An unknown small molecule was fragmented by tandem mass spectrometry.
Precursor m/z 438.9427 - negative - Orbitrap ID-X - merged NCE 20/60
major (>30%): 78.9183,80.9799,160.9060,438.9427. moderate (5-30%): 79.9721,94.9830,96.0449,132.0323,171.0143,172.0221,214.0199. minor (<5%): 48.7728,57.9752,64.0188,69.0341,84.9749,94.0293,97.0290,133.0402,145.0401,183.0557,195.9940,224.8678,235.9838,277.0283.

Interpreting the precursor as [M-H]- gives M = 438.9427 + 1.0073, i.e. 439.9500 Da.
Allowing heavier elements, C16H13BrN2O4S2 fits at -0.1 ppm (RDBE 11).
Explained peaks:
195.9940 C7H4N2O3S-, loss of C9H8BrOS
160.9060 C4H2BrS-, loss of C12H10N2O4S
132.0323 C7H4N2O-, loss of C9H8BrO3S2
96.0449 C5H6NO-, loss of C11H6BrNO3S2
80.9799 C4HS-, loss of C12H11BrN2O4S
79.9721 C4S-, loss of C12H12BrN2O4S
78.9183 Br-, loss of C16H12N2O4S2; bromide
Possible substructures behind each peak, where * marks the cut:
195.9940 *NC(=O)c1ccccc1NS(*)(=O)=O
160.9060 *c1ccc(Br)s1
132.0323 *NC(=O)c1ccccc1N*
96.0449 *NCc1ccco1
Confirmed: O=C(NCc1ccco1)c1ccccc1NS(=O)(=O)c1ccc(Br)s1 (C16H13BrN2O4S2).
